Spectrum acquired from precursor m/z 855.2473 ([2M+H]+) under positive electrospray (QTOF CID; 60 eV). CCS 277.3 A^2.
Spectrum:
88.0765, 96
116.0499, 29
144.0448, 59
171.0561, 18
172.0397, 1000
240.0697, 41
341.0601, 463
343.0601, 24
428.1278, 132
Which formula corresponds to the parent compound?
C21H21N3O5S
2D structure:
O=C(NCc1ccccc1S(=O)(=O)N1CCOCC1)c1cc(O)nc2ccccc12
